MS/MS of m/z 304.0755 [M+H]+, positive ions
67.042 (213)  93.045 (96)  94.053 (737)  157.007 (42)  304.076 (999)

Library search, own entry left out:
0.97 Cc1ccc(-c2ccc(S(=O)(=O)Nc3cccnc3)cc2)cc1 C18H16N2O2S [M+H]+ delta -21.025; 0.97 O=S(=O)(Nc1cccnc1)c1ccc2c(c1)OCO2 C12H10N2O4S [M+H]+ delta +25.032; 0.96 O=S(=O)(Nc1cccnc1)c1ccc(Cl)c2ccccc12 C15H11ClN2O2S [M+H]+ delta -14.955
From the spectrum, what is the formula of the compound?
C14H13N3O3S
Fragment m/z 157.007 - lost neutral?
C9H9NO
Which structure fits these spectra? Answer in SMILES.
O=C1CCc2cc(S(=O)(=O)Nc3cccnc3)ccc2N1
Instrument:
Bruker timsTOF Pro 2
Energy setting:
20/40/60 eV combined
CCS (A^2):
175.5
